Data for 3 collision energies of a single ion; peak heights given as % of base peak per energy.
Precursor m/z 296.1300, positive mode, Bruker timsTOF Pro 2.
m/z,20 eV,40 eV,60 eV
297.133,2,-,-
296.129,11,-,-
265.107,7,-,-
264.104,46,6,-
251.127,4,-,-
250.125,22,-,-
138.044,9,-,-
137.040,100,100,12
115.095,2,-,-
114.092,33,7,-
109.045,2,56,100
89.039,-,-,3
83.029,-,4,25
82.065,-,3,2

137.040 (C8H6FO+) dominates at low energy and 109.045 (C7H6F+) at high energy.
Q: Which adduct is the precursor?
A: [M+H]+
Q: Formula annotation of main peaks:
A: 264.104 C14H15FNO3+, 250.125 C14H17FNO2+, 137.040 C8H6FO+, 114.092 C6H12NO+, 109.045 C7H6F+
Q: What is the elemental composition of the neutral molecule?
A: C15H18FNO4
Q: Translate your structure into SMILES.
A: c1(C(=O)N2CCCC2(COC)C(=O)O)cccc(F)c1C
